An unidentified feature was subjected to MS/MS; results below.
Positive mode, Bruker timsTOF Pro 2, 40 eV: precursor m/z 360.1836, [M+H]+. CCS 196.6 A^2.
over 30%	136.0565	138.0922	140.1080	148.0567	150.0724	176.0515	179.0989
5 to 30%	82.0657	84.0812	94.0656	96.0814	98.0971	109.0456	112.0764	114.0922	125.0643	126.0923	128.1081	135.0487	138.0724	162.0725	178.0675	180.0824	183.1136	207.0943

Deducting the [M+H]+ adduct from the precursor gives 360.1836 - 1.0073 = 359.1763 Da.
There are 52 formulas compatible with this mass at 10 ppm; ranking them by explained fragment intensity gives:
C18H22FN5O2 +1.6 ppm, 100%
C13H25N7O3S +6.6 ppm, 96%
C17H29NO5S -0.9 ppm, 94%
C15H23F2N5O3 -1.6 ppm, 83%
C16H27FN3O3P -3.0 ppm, 83%
Under C18H22FN5O2, m/z 109.0456 reads as C7H6F+; under C13H25N7O3S it has no valid formula.
Fragments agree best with C18H22FN5O2, which has 10 rings plus double bonds and a +1.6 ppm error.
The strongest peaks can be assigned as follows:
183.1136 C9H15N2O2+, loss of C9H8FN3
140.1080 C8H14NO+, loss of C10H9FN4O
128.1081 C7H14NO+, loss of C11H9FN4O
126.0923 C7H12NO+, loss of C11H11FN4O
98.0971 C6H12N+, loss of C12H11FN4O2
96.0814 C6H10N+, loss of C12H13FN4O2
94.0656 C6H8N+, loss of C12H15FN4O2
Conclusion: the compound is Cc1cc(F)ccc1-n1cc(C(=O)NCC2CN(C3CC3)CCO2)nn1, formula C18H22FN5O2.
